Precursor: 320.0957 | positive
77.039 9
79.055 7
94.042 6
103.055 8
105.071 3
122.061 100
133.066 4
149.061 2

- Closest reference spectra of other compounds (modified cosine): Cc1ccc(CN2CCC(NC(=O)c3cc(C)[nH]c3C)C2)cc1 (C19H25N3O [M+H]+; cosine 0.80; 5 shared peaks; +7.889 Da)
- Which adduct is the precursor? [M+H]+
- What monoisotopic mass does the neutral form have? 319.0878
- What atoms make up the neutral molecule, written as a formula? C16H17NO4S
- Formula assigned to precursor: C16H18NO4S+
- Give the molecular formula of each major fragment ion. 122.061 C7H8NO+, 103.055 C8H7+, 94.042 C6H6O+, 79.055 C6H7+, 77.039 C6H5+
- Precursor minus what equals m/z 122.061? C9H10O3S
- Substance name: N-(3-hydroxyphenyl)-N,2-dimethyl-2,3-dihydro-1-benzofuran-5-sulfonamide
- Which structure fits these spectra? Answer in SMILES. CN(c1cccc(O)c1)S(=O)(=O)c1ccc2c(c1)CC(C)O2
- Instrument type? Bruker timsTOF Pro 2
- CE: 60 eV
